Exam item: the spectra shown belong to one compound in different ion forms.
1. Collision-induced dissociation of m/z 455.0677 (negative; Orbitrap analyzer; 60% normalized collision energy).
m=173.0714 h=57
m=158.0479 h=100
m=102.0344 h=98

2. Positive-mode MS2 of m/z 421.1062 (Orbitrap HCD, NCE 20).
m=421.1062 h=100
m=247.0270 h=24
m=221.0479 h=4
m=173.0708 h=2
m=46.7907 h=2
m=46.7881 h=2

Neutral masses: 420.0983 from 455.0677 as [M+Cl]-; 420.0989 from 421.1062 as [M+H]+.
{"formula": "C22H17ClN4O3", "fragments": "from the [M+Cl]- precursor, 173.0714 C10H9N2O-", "smiles": "Cn1nc(CC(=O)Nc2ccc(Oc3ccncc3)c(Cl)c2)c2ccccc2c1=O", "name": "N-[3-chloro-4-(pyridin-4-yloxy)phenyl]-2-(3-methyl-4-oxo-3,4-dihydrophthalazin-1-yl)acetamide"}
